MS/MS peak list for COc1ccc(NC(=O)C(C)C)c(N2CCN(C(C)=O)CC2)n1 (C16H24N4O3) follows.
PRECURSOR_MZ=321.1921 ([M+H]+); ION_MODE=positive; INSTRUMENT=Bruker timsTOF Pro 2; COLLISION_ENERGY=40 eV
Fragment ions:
112.077,11% <C6H10NO+>
150.067,10% <C7H8N3O+>
151.074,36%
166.098,86% <C8H12N3O+>
175.074,13%
176.083,11% <C9H10N3O+>
177.090,14%
190.098,21% <C10H12N3O+>
192.115,25% <C10H14N3O+>
203.106,12%
208.109,20% <C10H14N3O2+>
209.141,100% <C10H17N4O+>
236.140,16% <C12H18N3O2+>
251.151,27% <C12H19N4O2+>
260.128,46%
